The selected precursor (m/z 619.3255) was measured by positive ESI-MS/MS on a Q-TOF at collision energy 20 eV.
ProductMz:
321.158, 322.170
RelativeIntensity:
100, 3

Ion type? [2M+Na]+
Which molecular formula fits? C18H22N2O2
